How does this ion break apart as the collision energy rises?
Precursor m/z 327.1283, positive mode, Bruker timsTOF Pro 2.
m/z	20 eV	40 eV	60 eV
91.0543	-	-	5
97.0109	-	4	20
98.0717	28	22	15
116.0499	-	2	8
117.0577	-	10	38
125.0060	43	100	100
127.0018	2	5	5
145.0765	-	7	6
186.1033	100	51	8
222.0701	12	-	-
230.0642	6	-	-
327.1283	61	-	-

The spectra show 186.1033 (C11H12N3+) as the strongest signal at low energy, with 125.0060 (C6H5OS+) taking its place at high energy.
adduct: [M+H]+
fragments: 186.1033 C11H12N3+; 125.0060 C6H5OS+; 117.0577 C8H7N+; 98.0717 C4H8N3+; 97.0109 C5H5S+
formula: C17H18N4OS
smiles: Cc1ccsc1C(=O)NC(c1ccccc1)c1nnc(C)n1C
name: N-[(4,5-dimethyl-4H-1,2,4-triazol-3-yl)(phenyl)methyl]-3-methylthiophene-2-carboxamide
